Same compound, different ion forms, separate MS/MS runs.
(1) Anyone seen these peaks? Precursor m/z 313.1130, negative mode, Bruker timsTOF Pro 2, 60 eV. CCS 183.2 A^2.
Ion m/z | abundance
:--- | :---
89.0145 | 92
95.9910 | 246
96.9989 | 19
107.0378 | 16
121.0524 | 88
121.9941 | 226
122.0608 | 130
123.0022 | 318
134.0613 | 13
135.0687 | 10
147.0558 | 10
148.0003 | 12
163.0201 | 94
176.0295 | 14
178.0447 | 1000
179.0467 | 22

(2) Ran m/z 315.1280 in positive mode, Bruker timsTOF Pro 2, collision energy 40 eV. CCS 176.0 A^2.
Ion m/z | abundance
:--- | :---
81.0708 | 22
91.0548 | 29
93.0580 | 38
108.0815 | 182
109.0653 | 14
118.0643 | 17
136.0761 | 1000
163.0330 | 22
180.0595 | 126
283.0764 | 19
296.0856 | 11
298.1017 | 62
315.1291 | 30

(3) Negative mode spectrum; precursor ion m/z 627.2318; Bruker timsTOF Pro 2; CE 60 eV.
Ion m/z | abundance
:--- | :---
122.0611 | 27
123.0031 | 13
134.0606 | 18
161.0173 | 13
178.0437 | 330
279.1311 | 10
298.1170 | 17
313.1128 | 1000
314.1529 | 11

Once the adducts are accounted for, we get 314.1203 from 313.1130 as [M-H]-; 314.1207 from 315.1280 as [M+H]+; 314.1195 from 627.2318 as [2M-H]-.
Question: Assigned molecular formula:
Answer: C16H18N4OS
Question: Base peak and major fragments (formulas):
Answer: from the [2M-H]- precursor, 313.1128 C16H17N4OS-, 178.0437 C8H8N3S-
Question: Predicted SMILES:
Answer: CCc1nc(NCc2[nH]cc(C)c(=O)c2C)c2ccsc2n1
Question: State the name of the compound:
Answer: 2-[({2-ethylthieno[2,3-d]pyrimidin-4-yl}amino)methyl]-3,5-dimethyl-1,4-dihydropyridin-4-one
